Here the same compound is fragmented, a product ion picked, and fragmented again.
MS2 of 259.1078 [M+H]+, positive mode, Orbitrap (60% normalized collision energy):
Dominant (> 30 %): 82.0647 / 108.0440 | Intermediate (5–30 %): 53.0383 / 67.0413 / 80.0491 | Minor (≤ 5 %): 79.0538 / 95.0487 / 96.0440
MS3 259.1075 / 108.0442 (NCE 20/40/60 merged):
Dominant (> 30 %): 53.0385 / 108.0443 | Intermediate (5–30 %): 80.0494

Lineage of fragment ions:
C14H15N2O3+, minus C8H9NO2 gives C6H6NO+
- What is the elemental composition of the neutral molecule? C14H14N2O3
- Inferred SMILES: Cc1cc(NC(=O)c2cccn2C)ccc1C(=O)O
